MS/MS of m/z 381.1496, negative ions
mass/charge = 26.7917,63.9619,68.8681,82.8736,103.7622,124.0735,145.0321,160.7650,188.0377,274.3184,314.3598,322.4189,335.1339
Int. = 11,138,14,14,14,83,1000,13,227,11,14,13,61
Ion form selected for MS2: [M+HCOO]-
Which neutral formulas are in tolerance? C11H23F3N2O6 (+1.7 ppm), C17H24N2O3S (+1.9 ppm), C9H21ClN10O2 (-7.0 ppm); 50 CHNOPSFCl formulas within 10 ppm
Q: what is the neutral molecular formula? C17H24N2O3S
Precursor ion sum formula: C18H25N2O5S-
Annotated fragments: 188.0377 C7H10NO3S-, 145.0321 C6H9O2S-, 63.9619 O2S-
Give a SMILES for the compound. C1CN(C(=O)NCC2CCS(=O)(=O)CC2)CC1c1ccccc1
MS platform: Bruker timsTOF Pro 2
CE: 40 eV
Collision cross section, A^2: 208.3
